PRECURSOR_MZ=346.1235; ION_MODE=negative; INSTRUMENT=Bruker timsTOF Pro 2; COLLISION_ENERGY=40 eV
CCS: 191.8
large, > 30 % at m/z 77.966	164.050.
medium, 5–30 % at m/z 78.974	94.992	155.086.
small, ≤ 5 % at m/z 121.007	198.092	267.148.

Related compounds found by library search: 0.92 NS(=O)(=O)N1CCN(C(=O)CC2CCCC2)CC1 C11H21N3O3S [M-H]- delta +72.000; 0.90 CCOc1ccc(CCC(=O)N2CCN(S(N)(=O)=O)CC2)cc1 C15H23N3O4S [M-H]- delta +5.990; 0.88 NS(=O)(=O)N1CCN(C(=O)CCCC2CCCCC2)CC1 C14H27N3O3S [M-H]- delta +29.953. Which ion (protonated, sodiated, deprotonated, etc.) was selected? [M-H]-. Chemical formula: C17H21N3O3S. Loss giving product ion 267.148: HNO2S. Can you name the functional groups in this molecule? amide, sulfonamide, benzene ring, piperazine. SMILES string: C(Cc1ccc2ccccc2c1)C(=O)N1CCN(S(N)(=O)=O)CC1.
